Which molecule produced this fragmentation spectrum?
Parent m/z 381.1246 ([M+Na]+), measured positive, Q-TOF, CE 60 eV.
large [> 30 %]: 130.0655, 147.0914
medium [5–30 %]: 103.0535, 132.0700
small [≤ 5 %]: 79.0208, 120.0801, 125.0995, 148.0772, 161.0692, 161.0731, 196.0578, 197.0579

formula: C19H22N2O3S
smiles: CCc1ccc(S(=O)(=O)N2CCCc3cccc(NC(C)=O)c32)cc1
